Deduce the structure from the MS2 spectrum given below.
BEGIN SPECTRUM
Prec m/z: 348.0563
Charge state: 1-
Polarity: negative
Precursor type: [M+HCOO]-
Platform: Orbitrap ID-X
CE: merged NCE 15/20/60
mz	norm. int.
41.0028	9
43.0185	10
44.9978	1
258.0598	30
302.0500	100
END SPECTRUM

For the [M+HCOO]- case the neutral comes to 348.0563 - 44.9982 = 303.0581 Da.
Formula: C12H14FNO5S, +1.4 ppm, RDBE 6 (one of 25 candidates at 5 ppm).
Annotated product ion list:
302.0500 C12H13FNO5S-, loss of formic acid from the adduct (CH2O2)
258.0598 C11H13FNO3S-, loss of C2H2O4
43.0185 C2H3O-, loss of C11H12FNO6S
41.0028 C2HO-, loss of C11H14FNO6S
Give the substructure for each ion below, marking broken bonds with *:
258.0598 *C1CN(S(=O)(=O)c2cccc(C)c2F)CCO1
Identified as Cc1cccc(S(=O)(=O)N2CCOC(C(=O)O)C2)c1F (molecular formula C12H14FNO5S).
